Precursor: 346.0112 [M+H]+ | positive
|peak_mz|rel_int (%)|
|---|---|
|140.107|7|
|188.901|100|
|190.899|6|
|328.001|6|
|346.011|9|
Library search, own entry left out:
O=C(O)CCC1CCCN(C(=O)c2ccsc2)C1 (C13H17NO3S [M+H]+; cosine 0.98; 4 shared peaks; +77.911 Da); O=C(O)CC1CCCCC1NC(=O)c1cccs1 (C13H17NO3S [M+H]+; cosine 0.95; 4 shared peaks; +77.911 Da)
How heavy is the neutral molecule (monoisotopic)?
345.0034
Deduce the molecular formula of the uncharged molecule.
C13H16BrNO3S
Ion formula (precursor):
C13H17BrNO3S+
What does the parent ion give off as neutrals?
H2O (water) to 328.001
How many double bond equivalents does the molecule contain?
6
Structural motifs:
carboxylic acid; amide; piperidine; thiophene; aryl bromide
Report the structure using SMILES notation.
c1cc(Br)c(C(=O)N2CCCCC2CCC(=O)O)s1
Which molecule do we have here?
3-[1-(3-bromothiophene-2-carbonyl)piperidin-2-yl]propanoic acid
Which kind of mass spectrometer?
Bruker timsTOF Pro 2
CE:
20 eV
CCS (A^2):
163.0
